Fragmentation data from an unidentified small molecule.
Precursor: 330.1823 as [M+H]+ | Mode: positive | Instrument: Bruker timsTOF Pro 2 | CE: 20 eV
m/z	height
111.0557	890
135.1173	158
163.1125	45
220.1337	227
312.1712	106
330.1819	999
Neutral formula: C18H23N3O3
Which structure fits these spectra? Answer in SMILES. O=C(CNC(=O)C12CC3CC(CC(C3)C1)C2)Nc1ncccc1O
